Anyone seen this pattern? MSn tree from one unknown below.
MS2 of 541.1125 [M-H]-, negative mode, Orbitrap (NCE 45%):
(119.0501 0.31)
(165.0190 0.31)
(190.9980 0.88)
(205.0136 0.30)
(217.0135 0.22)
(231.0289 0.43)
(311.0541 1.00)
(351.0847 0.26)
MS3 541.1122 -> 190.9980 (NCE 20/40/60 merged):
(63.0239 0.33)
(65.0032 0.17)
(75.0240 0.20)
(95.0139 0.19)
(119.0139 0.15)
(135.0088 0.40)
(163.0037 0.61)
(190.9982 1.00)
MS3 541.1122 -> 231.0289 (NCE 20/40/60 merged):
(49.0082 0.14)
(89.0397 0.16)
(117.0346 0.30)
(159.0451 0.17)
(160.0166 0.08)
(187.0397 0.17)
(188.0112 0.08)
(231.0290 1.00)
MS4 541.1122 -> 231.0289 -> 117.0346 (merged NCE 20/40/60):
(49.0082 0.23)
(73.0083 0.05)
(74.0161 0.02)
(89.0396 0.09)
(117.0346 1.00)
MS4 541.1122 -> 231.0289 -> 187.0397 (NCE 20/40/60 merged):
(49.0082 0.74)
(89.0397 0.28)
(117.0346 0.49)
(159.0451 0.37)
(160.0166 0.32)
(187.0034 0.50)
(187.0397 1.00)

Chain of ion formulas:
C30H21O10- -(C18H14O5)-> C12H7O5- -(C4H2O4)-> C8H5O-
C30H21O10- -(C18H14O5)-> C12H7O5- -(CO2)-> C11H7O3-
{"formula": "C30H22O10", "smiles": "O=C1CC(c2ccc(O)cc2)Oc2cc(O)c(-c3c(O)cc(O)c4c3OC(c3ccc(O)cc3)CC4=O)c(O)c21", "name": "Rhusflavone"}
